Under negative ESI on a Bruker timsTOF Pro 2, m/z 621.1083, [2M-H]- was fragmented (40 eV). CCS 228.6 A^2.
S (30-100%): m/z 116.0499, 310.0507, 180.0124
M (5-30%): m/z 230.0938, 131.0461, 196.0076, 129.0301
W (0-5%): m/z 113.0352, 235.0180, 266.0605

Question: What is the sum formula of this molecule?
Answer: C12H13N3O5S
Question: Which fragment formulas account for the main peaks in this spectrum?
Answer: 180.0124 C8H6NO2S-; 131.0461 C4H7N2O3-; 116.0499 C8H6N-
Question: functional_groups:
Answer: carboxylic acid; amide; nitrile; sulfonamide; benzene ring
Question: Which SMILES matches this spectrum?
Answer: N#Cc1ccc(CS(=O)(=O)NCC(=O)NCC(=O)O)cc1
Question: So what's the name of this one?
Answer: 2-{2-[(4-cyanophenyl)methanesulfonamido]acetamido}acetic acid
